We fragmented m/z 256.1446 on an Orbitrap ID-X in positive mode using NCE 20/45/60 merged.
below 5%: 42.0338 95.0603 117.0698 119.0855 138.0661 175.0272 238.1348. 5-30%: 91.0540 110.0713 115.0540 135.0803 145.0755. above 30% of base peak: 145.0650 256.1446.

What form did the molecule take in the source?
[M+H]+
Parent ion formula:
C15H18N3O+
Going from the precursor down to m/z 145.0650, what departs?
C5H9N3
Motif-indicating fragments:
91.0540 = benzyl/tropylium
Elemental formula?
C15H17N3O
Structure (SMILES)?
Cc1n[nH]c(C)c1NC(=O)c1ccc2c(c1)CCC2
